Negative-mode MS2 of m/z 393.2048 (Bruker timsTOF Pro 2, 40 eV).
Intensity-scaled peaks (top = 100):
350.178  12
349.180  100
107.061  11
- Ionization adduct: [M-H]-
- So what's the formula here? C21H26N6O2
- Annotate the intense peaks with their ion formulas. 349.180 C19H21N6O-, 107.061 C6H7N2-
- Identify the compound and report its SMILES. CC1Cc2c(C(=O)N3CCN(Cc4cn5ccccc5n4)CC3)n[nH]c2C(C)O1
